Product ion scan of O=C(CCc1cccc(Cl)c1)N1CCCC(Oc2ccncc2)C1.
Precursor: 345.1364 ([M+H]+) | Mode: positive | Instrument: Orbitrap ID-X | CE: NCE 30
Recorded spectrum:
medium, 5-30%: 96.0440 [C5H6NO+]
large, above 30% of base peak: 84.0804 [C5H10N+] 250.0994 [C14H17ClNO+]
